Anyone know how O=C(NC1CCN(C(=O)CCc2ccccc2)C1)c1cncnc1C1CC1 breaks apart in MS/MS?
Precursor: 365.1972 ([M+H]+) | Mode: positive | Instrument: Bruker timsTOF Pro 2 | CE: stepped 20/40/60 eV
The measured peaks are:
70.0658 10 C4H8N+
77.0392 5 C6H5+
79.0547 5 C6H7+
91.0547 14 C7H7+
92.0502 16 C6H6N+
93.0339 4 C6H5O+
103.0546 4 C8H7+
105.0703 49 C8H9+
119.0608 17 C7H7N2+
120.0448 7 C7H6NO+
147.0557 71 C8H7N2O+
149.0713 4 C8H9N2O+
164.0823 6 C8H10N3O+
166.0983 2
216.1138 3 C12H14N3O+
220.1336 4
233.1401 94 C12H17N4O+
365.1978 100 C21H25N4O2+
